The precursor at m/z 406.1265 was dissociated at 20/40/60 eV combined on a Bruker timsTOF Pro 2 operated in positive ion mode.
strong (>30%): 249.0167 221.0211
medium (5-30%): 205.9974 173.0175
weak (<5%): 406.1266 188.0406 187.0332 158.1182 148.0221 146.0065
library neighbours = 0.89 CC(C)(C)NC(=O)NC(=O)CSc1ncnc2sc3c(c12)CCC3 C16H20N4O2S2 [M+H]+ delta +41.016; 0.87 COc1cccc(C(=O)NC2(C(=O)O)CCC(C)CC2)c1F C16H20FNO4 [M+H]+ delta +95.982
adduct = [M+H]+
neutral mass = 405.1181
formula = C19H23N3O3S2
fragments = 249.0167 C11H9N2OS2+, 221.0211 C10H9N2S2+, 205.9974 C9H6N2S2+, 173.0175 C9H5N2S+, 146.0065 C8H4NS+
smiles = CCOC(=O)C1CCN(C(=O)CSc2ncnc3sc4c(c23)CCC4)CC1
